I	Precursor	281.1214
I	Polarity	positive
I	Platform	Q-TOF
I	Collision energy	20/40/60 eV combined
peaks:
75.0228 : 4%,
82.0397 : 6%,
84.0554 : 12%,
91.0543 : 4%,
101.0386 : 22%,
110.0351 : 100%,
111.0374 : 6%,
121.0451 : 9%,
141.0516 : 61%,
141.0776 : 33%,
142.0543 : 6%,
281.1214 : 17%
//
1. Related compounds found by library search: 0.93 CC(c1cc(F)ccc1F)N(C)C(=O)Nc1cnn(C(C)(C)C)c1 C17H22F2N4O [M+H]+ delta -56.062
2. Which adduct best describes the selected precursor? [M+H]+
3. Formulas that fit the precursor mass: C8H20N6OS2 (+0.4 ppm), C13H14F2N4O (+2.0 ppm), C15H20O3S (+2.9 ppm), C7H16F4N4O3 (-6.2 ppm); 21 CHNOPSFCl formulas within 10 ppm
4. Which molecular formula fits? C13H14F2N4O
5. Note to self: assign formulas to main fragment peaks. 141.0776 C5H9N4O+, 141.0516 C8H7F2+, 110.0351 C4H4N3O+
6. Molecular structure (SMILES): CC(c1ccc(F)c(F)c1)N(C)C(=O)Nc1cn[nH]c1
